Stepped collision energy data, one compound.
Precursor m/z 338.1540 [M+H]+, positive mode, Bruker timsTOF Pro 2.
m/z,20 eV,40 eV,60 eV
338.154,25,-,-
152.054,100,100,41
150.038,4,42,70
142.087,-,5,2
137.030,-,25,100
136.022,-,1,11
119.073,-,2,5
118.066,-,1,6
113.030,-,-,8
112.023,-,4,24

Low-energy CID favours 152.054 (C8H10NS+), whereas high-energy CID favours 137.030 (C7H7NS+).
Elemental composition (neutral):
C16H23N3O3S
Report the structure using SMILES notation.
C(=O)(OC)N1CCCC(C(=O)NC(c2ncc(C)s2)C2CC2)C1
